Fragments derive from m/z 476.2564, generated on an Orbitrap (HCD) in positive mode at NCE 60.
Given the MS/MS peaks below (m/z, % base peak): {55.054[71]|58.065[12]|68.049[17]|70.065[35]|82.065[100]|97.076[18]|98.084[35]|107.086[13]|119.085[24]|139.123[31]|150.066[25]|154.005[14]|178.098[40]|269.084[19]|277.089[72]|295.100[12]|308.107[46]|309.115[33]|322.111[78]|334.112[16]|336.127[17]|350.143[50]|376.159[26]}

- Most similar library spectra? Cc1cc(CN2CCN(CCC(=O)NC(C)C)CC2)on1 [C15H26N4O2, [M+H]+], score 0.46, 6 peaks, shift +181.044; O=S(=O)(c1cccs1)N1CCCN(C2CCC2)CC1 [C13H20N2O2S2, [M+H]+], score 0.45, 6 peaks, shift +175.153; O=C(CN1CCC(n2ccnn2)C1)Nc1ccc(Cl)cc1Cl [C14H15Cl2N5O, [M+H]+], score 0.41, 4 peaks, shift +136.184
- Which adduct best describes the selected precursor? [M+H]+
- Neutral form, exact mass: 475.2496
- Which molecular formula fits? C26H30FN7O
- Putative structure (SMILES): COc1cc2c(-c3cnn4cc(N5CCC(N6CCN(C)CC6)CC5)cnc34)ccnc2cc1F
- So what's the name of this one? ALK2-IN-4
